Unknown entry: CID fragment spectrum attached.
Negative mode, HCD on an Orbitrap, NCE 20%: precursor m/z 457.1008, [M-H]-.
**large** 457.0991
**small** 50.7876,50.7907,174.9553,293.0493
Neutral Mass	458.1082
Formula	C21H22N4O4S2
Name	RIP2 kinase inhibitor 1
Smiles	CC(C)(C)S(=O)(=O)c1cc2c(Nc3ccc4scnc4c3)ncnc2cc1OCCO
